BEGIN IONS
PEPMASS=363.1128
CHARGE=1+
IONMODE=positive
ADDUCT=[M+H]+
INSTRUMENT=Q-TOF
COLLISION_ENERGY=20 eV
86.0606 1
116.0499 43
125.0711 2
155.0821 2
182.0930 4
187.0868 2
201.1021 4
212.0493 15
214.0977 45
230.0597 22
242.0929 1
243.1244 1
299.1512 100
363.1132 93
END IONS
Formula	C16H18N4O4S
Smiles	CCc1nnc(C2CN(S(=O)(=O)Cc3cccc(C#N)c3)CCO2)o1
